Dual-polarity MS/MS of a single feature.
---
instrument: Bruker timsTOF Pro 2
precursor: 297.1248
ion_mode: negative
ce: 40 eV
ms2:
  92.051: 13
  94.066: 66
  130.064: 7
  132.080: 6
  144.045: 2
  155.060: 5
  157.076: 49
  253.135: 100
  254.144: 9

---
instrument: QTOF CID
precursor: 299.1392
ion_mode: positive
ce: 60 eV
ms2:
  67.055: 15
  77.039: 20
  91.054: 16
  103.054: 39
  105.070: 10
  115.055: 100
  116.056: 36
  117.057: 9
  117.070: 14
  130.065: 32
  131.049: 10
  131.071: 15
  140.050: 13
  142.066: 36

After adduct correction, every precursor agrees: 298.1321 from 297.1248 as [M-H]-, 298.1319 from 299.1392 as [M+H]+.
Q: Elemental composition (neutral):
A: C17H18N2O3
Q: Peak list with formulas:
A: from the [M+H]+ precursor, 142.066 C10H8N+, 130.065 C9H8N+, 115.055 C9H7+, 103.054 C8H7+, 77.039 C6H5+
Q: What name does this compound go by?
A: 2-(1-cyanocyclopentanecarbonyl)-1,2,3,4-tetrahydroisoquinoline-7-carboxylic acid
Q: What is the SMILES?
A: N#CC1(C(=O)N2CCc3ccc(C(=O)O)cc3C2)CCCC1
